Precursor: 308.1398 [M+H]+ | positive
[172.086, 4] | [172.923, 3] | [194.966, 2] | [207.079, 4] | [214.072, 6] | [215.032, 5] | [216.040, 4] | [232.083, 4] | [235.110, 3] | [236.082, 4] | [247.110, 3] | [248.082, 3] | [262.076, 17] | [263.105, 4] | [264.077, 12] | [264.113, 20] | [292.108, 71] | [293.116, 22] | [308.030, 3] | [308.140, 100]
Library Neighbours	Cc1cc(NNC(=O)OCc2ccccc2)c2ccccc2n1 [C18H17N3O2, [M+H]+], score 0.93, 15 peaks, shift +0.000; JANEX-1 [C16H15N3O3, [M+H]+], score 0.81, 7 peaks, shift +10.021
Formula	C18H17N3O2
Fragments	293.116 C17H15N3O2+, 292.108 C17H14N3O2+, 264.113 C16H14N3O+, 264.077 C15H10N3O2+, 172.086 C10H10N3+
Smiles	O(C)c1ccc(C2=Nc3ccccc3N3CCN=C23)cc1OC
Instrument	Orbitrap ID-X
Collision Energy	merged NCE 20/45/60
